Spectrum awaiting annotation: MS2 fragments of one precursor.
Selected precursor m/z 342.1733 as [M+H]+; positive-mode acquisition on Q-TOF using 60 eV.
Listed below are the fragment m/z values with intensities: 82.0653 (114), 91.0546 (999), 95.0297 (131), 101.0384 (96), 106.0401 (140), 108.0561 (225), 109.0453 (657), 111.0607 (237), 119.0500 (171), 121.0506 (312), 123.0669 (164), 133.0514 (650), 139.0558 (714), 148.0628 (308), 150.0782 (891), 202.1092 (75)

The [M+H]+ assignment implies a neutral mass of 342.1733 - 1.0073 = 341.1660 Da.
Accurate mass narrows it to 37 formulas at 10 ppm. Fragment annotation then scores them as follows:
C15H21F2N5O2 -0.9 ppm, 100%
C18H20FN5O +2.4 ppm, 100%
C17H24FNO5 +6.4 ppm, 100%
C15H24FN5OS -7.4 ppm, 100%
Equally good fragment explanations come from C18H20FN5O and C15H21F2N5O2. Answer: C18H20FN5O, with +2.4 ppm error and RDBE 11.
Taking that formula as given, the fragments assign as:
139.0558 C8H8FO+, loss of C10H13N5
133.0514 C6H5N4+, loss of C12H16FNO
121.0506 C5H5N4+, loss of C13H16FNO
119.0500 C8H7O+, loss of C10H14FN5
111.0607 C7H8F+, loss of C11H13N5O
109.0453 C7H6F+, loss of C11H15N5O; fluorobenzyl
91.0546 C7H7+, loss of C11H14FN5O; benzyl/tropylium
Structure: CC(Nc1ncnc2c1ncn2C)c1ccc(OCC2CC2)c(F)c1 (C18H20FN5O).
